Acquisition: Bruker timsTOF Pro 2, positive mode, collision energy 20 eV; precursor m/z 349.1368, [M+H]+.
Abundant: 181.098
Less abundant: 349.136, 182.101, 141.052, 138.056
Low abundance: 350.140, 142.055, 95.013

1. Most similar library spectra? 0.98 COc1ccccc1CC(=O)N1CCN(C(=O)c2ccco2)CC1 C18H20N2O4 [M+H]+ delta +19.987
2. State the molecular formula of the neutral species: C18H18F2N2O3
3. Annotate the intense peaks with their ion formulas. 141.052 C8H7F2+
4. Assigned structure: CC(C(=O)N1CCN(C(=O)c2ccco2)CC1)c1c(F)cccc1F
